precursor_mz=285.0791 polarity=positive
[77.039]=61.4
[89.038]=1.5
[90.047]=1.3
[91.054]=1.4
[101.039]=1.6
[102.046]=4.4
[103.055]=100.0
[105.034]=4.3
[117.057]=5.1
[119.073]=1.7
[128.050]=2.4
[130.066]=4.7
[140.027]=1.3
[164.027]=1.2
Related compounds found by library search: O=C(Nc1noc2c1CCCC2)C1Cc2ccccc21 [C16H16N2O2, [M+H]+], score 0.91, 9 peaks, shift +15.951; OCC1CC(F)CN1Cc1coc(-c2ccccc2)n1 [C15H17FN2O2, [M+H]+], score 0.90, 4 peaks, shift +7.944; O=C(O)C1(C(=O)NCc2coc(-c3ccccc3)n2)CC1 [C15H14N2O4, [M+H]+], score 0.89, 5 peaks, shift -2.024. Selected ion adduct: [M+H]+. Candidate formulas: C16H13ClN2O (+0.6 ppm), C7H17N4O4PS (+3.6 ppm), C11H19ClFO3P (-9.2 ppm), C9H12N6O3S (+9.4 ppm); 39 CHNOPSFCl formulas within 10 ppm. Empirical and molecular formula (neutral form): C16H13ClN2O. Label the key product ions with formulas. 130.066 C9H8N+; 117.057 C8H7N+; 77.039 C6H5+. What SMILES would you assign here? Clc1ccccc1NCc1coc(-c2ccccc2)n1. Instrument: Bruker timsTOF Pro 2. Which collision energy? 60 eV. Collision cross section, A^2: 161.6.
